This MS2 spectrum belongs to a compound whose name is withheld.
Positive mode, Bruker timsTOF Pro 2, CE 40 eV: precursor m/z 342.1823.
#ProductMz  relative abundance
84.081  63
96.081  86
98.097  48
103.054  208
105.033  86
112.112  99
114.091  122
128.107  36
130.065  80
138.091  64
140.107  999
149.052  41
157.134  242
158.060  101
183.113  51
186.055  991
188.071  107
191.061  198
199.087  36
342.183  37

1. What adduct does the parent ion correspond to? [M+H]+
2. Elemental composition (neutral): C19H23N3O3
3. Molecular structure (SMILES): c1oc(-c2ccccc2)nc1CC(=O)NCC1CN2CCCC2CO1
4. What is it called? N-({hexahydro-1H-pyrrolo[2,1-c][1,4]oxazin-3-yl}methyl)-2-(2-phenyl-1,3-oxazol-4-yl)acetamide
